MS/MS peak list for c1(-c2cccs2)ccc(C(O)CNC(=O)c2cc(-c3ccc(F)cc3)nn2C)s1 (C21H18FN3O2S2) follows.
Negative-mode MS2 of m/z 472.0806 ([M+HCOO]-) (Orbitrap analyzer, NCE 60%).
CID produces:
84.008		100
164.983		33
56.980		14
54.034		9
175.067		8
260.083		5
41.998		5
120.025		4
